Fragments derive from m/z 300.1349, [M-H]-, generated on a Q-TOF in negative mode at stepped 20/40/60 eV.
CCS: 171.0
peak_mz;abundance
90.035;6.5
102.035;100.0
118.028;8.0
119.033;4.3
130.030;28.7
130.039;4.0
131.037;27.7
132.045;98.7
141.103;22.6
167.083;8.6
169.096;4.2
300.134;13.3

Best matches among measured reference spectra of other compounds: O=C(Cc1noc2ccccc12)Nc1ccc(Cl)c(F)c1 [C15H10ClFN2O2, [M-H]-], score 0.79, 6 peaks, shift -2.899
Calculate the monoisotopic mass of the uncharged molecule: 301.1426
Candidate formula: C16H19N3O3
Which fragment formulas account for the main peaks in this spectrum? 141.103 C7H13N2O-, 132.045 C8H6NO-, 131.037 C8H5NO-, 130.030 C8H4NO-, 102.035 C7H4N-
Structure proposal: CC1CCC(C(N)=O)CN1C(=O)COc1ccc(C#N)cc1
